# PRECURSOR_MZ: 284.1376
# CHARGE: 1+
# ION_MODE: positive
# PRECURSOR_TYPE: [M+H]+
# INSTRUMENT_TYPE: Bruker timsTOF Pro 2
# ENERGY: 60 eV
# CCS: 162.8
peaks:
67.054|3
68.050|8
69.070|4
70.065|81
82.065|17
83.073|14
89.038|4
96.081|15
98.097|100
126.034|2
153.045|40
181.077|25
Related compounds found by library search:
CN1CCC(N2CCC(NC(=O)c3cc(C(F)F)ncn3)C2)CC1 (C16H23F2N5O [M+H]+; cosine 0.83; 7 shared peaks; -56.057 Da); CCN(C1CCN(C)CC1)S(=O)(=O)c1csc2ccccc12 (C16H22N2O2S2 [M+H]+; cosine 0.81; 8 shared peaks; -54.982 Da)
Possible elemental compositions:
C9H22FN5S2 (+0.9 ppm), C14H16F3N3 (+2.4 ppm), C11H17N5O4 (+8.0 ppm); 21 CHNOPSFCl formulas within 10 ppm
What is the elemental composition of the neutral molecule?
C14H16F3N3
Give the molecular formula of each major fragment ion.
181.077 C12H9N2+; 98.097 C6H12N+; 96.081 C6H10N+; 83.073 C5H9N+; 82.065 C5H8N+; 70.065 C4H8N+; 69.070 C5H9+; 68.050 C4H6N+
Which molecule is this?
3-[(1-methylpiperidin-4-yl)amino]-4-(trifluoromethyl)benzonitrile
Deduced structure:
CN1CCC(Nc2cc(C#N)ccc2C(F)(F)F)CC1
